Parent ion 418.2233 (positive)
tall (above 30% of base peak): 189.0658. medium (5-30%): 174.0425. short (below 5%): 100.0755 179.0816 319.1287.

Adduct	[M+H]+
Neutral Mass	417.2165
Formula	C24H27N5O2
Fragments	189.0658 C10H9N2O2+; 174.0425 C9H6N2O2+
Smiles	COc1c2ccc(C(=O)N3CC(n4c(C(C)(C)C)nc5ccccc54)C3)cc2nn1C
Instrument	Orbitrap ID-X
Collision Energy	45% (normalized)
